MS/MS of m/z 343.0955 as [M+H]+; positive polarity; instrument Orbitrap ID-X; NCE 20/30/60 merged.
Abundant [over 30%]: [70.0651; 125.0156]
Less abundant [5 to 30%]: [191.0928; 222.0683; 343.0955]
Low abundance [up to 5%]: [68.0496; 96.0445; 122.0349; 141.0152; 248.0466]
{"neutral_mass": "342.0884", "precursor_ion": "C17H16ClN4O2+", "formula": "C17H15ClN4O2", "rdbe": "12", "smiles": "N#Cc1nccnc1OC1CCN(C(=O)Cc2ccc(Cl)cc2)C1"}
